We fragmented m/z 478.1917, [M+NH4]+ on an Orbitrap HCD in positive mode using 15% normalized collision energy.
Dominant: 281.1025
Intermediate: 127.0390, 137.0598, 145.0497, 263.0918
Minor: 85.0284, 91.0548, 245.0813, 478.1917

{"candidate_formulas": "C20H28O12 (-0.4 ppm), C14H27ClF2N8O3S (-1.0 ppm), C14H30Cl2F4N6S (+2.8 ppm); 144 CHNOPSFCl formulas within 5 ppm", "formula": "C20H28O12", "fragments": "281.1025 C14H17O6+; 263.0918 C14H15O5+; 145.0497 C6H9O4+; 137.0598 C8H9O2+; 127.0390 C6H7O3+", "groups": "ester, alcohol, glycoside, benzene ring", "smiles": "O=C(Cc1ccccc1)OCC1OC(OC2OC(CO)C(O)C(O)C2O)C(O)C(O)C1O"}
